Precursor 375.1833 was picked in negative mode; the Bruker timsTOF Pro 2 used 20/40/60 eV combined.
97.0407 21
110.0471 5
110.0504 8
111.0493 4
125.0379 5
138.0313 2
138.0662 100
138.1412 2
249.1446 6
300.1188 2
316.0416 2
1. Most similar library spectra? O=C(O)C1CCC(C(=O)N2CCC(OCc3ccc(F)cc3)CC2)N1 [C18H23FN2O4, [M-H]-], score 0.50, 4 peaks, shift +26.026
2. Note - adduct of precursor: [M-H]-
3. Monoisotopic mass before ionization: 376.1911
4. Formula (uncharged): C19H25FN4O3
5. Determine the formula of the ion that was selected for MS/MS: C19H24FN4O3-
6. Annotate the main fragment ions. 138.0662 C6H8N3O-; 110.0471 C5H6N2O-; 97.0407 C4H5N2O-
7. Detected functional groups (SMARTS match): urea; benzene ring; morpholine; aryl fluoride
8. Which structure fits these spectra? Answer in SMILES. Cc1noc(C2CN(C(=O)NC(C)Cc3ccc(F)cc3C)CC(C)O2)n1
